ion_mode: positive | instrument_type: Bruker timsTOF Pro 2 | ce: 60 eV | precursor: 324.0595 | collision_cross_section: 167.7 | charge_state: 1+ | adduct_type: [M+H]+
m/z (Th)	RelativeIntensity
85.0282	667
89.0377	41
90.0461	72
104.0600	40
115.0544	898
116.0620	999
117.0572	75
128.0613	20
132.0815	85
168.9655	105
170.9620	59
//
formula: C15H18BrNO2
smiles: CCOC1CC1C(=O)NC1CC1c1ccccc1Br
